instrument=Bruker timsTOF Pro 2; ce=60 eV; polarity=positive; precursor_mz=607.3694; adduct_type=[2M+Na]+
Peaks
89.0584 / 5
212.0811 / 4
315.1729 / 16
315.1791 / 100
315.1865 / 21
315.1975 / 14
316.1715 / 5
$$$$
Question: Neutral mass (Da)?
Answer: 292.1899
Question: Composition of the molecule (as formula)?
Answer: C15H24N4O2
Question: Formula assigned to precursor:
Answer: C30H48N8NaO4+
Question: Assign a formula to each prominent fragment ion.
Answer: 315.1791 C15H24N4NaO2+
Question: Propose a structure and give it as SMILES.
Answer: CCC(=O)NC1CCCN(Cc2nc(O)cc(CC)n2)C1
